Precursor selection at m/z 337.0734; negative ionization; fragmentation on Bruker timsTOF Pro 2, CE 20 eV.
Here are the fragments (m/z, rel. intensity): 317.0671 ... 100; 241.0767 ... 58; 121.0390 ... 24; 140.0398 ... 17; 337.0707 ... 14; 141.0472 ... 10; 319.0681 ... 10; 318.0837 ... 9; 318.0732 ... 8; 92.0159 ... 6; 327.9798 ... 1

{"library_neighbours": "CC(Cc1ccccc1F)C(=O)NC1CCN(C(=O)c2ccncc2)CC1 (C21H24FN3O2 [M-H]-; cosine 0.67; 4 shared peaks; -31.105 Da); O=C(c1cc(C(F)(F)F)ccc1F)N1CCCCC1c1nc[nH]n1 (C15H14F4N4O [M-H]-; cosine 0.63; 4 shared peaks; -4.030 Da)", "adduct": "[M-H]-", "formula": "C14H15ClF4N2O", "neutral_losses": "FH (hydrogen fluoride) to 317.0671", "groups": "amide; secondary amine; benzene ring; pyrrolidine; trifluoromethyl; aryl fluoride; aryl chloride", "smiles": "O=C(NCCc1ccc(F)cc1Cl)C1CNCC1C(F)(F)F", "name": "(3S,4S)-N-[2-(2-chloro-4-fluorophenyl)ethyl]-4-(trifluoromethyl)pyrrolidine-3-carboxamide"}
